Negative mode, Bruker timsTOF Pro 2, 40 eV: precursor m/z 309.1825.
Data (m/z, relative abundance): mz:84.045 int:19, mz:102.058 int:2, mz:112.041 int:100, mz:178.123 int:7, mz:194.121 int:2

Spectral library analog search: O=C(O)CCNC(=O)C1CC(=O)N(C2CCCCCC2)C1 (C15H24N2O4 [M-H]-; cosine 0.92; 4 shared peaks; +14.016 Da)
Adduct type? [M-H]-
Possible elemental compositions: C16H26N2O4 (+1.7 ppm), C17H22N6 (-2.6 ppm), C9H23FN8O3 (+6.6 ppm), C16H27ClN4 (-8.5 ppm), C13H30N2O4S (-9.2 ppm); 21 CHNOPSFCl formulas within 10 ppm
Formula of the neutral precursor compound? C16H26N2O4
Identify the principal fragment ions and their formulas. 178.123 C11H16NO-; 112.041 C5H6NO2-; 84.045 C4H6NO-
What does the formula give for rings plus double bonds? 5
Functional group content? carboxylic acid; amide; lactam
Molecular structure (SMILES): CC1CCC(N2CC(C(=O)N(C)CCC(=O)O)CC2=O)CC1
